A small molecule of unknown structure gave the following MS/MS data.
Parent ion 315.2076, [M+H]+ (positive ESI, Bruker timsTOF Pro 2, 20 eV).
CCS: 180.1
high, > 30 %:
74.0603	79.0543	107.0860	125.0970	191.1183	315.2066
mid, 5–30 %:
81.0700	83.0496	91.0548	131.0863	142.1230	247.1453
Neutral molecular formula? C19H26N2O2
Structure, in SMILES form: O=C(NCc1ccc2c(c1)CCC2)NC1CCOC(C2CC2)C1
